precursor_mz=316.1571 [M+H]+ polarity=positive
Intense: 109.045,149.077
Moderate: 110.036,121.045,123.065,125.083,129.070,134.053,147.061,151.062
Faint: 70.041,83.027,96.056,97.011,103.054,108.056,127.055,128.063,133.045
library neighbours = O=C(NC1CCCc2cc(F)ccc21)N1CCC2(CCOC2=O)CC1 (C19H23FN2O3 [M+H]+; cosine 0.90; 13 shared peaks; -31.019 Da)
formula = C16H18FN5O
fragments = 151.062 C6H7N4O+; 149.077 C10H10F+; 147.061 C10H8F+; 134.053 C9H7F+; 109.045 C7H6F+
smiles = O=C(NC1CC(c2ccc(F)cc2)C1)N1CCn2ncnc2C1
instrument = Bruker timsTOF Pro 2
collision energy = 40 eV
ccs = 184.8
